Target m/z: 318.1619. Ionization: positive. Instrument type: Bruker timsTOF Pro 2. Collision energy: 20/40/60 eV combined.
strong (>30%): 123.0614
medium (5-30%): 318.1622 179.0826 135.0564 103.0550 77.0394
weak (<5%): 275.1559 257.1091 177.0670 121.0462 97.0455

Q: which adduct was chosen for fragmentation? [M+H]+
Determine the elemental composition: C17H20FN3O2
Compound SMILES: C1c2c(C(=O)NCc3cc(C)ccc3F)n[nH]c2C(C)OC1C
